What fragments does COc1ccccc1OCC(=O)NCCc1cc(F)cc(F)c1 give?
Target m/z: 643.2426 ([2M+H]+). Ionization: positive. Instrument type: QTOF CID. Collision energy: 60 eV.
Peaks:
S above 30% of base peak at m/z 122.0370 137.0598.
M 5-30% at m/z 107.0488 124.0516 141.0511 158.0775 170.0770 322.1246.
W below 5% at m/z 198.0718.
Collision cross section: 238.4
